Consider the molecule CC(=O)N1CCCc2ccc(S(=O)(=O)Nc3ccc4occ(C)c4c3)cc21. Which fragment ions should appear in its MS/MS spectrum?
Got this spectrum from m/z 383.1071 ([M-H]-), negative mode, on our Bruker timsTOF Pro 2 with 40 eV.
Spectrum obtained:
large: [131.074 [C9H9N-], 146.061 [C9H8NO-], 195.036 [C9H9NO2S-], 341.097 [C18H17N2O3S-], 383.108 [C20H19N2O4S-]]
medium: [194.028 [C9H8NO2S-], 277.135, 319.146, 339.082 [C18H15N2O3S-]]
small: [145.053 [C9H7NO-], 275.119, 291.114]
Ion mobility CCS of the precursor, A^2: 190.9
